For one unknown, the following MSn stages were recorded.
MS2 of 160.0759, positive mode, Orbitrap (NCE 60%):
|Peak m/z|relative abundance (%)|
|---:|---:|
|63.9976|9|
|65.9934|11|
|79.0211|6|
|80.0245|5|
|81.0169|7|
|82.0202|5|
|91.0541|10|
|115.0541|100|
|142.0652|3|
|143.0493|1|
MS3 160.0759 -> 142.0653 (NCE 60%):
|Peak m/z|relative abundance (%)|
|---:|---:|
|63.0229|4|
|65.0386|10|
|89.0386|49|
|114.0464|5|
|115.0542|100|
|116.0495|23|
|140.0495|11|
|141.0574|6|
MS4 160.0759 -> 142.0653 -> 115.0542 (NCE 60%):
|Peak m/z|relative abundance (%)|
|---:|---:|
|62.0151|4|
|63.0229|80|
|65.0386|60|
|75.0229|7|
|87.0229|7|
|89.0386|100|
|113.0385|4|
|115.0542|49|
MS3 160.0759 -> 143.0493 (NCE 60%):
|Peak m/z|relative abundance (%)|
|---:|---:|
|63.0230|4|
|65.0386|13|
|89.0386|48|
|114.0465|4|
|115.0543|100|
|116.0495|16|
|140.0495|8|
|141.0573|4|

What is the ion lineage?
C10H10NO+ -(H2O)-> C10H8N+ -(CHN)-> C9H7+
C10H10NO+ -(H3N)-> C10H7O+
ADDUCT	[M+H]+
FORMULA	C10H9NO
CLASS	Benzenoids > Indanes > Indanones
SMILES	NC=C1Cc2ccccc2C1=O
NAME	Drinidene
